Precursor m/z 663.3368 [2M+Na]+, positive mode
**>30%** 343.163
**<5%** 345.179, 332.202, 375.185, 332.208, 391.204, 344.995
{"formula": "C17H24N2O4", "precursor_ion": "C34H48N4NaO8+", "rdbe": "7", "instrument": "Bruker timsTOF Pro 2", "collision_energy": "40 eV", "ccs": "252.9"}
